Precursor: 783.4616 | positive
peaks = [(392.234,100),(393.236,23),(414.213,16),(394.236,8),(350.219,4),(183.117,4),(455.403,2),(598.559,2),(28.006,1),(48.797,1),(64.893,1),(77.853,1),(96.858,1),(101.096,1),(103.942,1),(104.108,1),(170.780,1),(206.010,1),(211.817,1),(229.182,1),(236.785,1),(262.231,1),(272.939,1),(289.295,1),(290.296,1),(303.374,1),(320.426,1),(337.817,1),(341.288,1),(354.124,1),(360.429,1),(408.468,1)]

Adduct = [2M+H]+
Formula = C21H30FN3O3
Precursor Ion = C42H61F2N6O6+
Fragments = 392.234 C21H31FN3O3+
Smiles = CC(C)NC(=O)N1CCCC1C(=O)N1CCC(OCc2ccc(F)cc2)CC1
Instrument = Bruker timsTOF Pro 2
Collision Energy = 20 eV
Ccs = 264.4
